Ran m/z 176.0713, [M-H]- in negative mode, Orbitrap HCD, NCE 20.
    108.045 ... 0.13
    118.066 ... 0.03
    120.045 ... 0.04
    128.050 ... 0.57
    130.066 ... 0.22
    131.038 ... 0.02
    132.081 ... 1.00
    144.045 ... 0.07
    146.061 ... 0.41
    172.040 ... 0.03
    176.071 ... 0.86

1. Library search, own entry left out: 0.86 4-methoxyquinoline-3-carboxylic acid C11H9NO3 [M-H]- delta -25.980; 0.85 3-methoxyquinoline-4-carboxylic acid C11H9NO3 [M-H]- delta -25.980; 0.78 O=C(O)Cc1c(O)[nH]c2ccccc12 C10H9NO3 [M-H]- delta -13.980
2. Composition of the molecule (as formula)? C10H11NO2
3. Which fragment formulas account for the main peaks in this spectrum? 146.061 C9H8NO-, 144.045 C9H6NO-, 132.081 C9H10N-, 130.066 C9H8N-, 128.050 C9H6N-, 120.045 C7H6NO-, 118.066 C8H8N-, 108.045 C6H6NO-
4. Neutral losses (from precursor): CH2O (formaldehyde) to 146.061; CO2 (carbon dioxide) to 132.081; CH2O2 (formic acid (or H2O + CO)) to 130.066
5. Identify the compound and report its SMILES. O=C(O)c1ccnc2c1CCCC2
